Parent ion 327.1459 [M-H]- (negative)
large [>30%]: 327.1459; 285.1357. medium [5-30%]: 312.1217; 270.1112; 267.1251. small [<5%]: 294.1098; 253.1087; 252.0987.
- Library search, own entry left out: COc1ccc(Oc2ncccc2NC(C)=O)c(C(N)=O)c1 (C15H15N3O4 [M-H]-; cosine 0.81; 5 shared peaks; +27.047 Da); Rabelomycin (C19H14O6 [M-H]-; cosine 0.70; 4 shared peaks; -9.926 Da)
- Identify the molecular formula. C17H20N4O3
- For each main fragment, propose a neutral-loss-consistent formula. 312.1217 C16H16N4O3-; 285.1357 C15H17N4O2-; 267.1251 C15H15N4O-
- Substructure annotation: amide; methoxy; benzene ring; pyridine
- SMILES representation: O(C)c1ccc(NC(C)=O)c(NC(=O)c2ccc(N(C)C)nc2)c1
- Instrument: Bruker timsTOF Pro 2
- Collision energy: 20 eV
- Collision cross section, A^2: 186.5
